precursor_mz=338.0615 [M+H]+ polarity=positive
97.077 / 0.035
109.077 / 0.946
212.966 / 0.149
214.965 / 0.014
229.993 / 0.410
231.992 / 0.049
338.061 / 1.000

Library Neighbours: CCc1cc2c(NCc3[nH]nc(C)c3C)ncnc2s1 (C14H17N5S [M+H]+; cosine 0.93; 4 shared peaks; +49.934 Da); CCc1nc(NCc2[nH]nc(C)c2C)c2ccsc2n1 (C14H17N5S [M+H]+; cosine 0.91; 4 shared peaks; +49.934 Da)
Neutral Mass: 337.0538
Formula: C13H16BrN5O
Fragments: 229.993 C7H9BrN3O+, 212.966 C7H6BrN2O+, 109.077 C6H9N2+, 97.077 C5H9N2+
Smiles: Cc1nc(CNC(=O)c2[nH]nc(C3CC3)c2Br)[nH]c1C
Name: 4-bromo-3-cyclopropyl-N-[(4,5-dimethyl-1H-imidazol-2-yl)methyl]-1H-pyrazole-5-carboxamide
Instrument: Bruker timsTOF Pro 2
Collision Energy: 20 eV
Ccs: 174.0
